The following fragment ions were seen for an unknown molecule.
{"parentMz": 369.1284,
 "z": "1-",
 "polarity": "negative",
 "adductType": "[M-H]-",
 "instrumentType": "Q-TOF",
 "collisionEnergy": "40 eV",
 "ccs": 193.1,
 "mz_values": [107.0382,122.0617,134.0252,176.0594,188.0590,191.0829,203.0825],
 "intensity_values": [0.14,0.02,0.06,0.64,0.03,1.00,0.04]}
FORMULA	C20H22N2O3S
SMILES	COc1ccc(NC(=O)C2CSCN2C(=O)Cc2cccc(C)c2)cc1
